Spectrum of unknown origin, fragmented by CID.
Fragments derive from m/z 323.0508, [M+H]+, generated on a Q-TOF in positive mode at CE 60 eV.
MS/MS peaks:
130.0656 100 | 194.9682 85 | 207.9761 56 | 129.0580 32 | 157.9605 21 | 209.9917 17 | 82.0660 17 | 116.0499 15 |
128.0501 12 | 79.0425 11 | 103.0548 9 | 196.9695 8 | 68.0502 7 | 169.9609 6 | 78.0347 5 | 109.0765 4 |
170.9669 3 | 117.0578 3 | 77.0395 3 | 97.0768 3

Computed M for [M+H]+: 323.0508 - 1.0073 = 322.0435
The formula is C13H15BrN4O (+1.9 ppm, RDBE 8).
Assigned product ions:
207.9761 C9H7BrN+, loss of C4H9N3O
194.9682 C8H6BrN+, loss of C5H10N3O
157.9605 C5H5BrN+, loss of C8H11N3O
130.0656 C9H8N+, loss of C4H8BrN3O
129.0580 C9H7N+, loss of C4H9BrN3O
Fragment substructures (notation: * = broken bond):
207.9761 *CCCC(*)c1cncc(Br)c1
194.9682 *CCC(*)c1cncc(Br)c1
157.9605 *c1cncc(Br)c1
Taken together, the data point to 3-bromo-5-{1-[(3-methyl-1,2,4-oxadiazol-5-yl)methyl]pyrrolidin-2-yl}pyridine (C13H15BrN4O; Cc1noc(CN2CCCC2c2cncc(Br)c2)n1).
Remember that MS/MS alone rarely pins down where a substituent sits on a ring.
